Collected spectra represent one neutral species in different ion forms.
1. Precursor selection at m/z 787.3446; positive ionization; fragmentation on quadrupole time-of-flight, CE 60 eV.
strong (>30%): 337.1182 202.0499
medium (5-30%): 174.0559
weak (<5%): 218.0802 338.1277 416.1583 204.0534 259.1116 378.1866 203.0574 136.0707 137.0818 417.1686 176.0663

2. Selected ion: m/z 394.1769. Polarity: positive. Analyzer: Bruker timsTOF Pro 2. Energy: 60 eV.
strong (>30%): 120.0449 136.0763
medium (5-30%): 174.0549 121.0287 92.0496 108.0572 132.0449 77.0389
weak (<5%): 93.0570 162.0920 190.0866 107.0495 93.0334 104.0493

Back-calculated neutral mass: 393.1687 from 787.3446 as [2M+H]+; 393.1696 from 394.1769 as [M+H]+.
1. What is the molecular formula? C22H23N3O4
2. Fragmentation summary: from the [M+H]+ precursor, 174.0549 C10H8NO2+; 136.0763 C8H10NO+; 132.0449 C8H6NO+; 120.0449 C7H6NO+; 92.0496 C6H6N+
3. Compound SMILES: COc1cccc(N2CC(C(=O)Nc3ccc(C(=O)NC4CC4)cc3)CC2=O)c1
